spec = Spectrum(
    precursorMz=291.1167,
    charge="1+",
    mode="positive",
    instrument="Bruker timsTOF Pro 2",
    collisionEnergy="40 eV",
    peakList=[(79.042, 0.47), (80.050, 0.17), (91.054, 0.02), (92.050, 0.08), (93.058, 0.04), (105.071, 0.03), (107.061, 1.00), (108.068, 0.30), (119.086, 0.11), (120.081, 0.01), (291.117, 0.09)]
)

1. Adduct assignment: [M+H]+
2. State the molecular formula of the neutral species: C15H18N2O2S
3. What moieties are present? sulfonamide; benzene ring; pyridine
4. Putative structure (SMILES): O=S(=O)(NCc1cccnc1)c1ccc(C)c(C)c1C
